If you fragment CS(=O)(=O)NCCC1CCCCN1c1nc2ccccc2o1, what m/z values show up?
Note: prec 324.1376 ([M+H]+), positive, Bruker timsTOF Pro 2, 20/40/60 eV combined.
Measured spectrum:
67.0544 2
77.0388 2
93.0339 3
95.0857 5
108.0117 5
134.0479 4
135.0556 19
147.0557 22
148.0541 3
173.0716 4
187.0871 2
201.1028 6
217.1333 2
228.1493 2
229.1345 9
324.1385 100
Collision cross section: 171.3
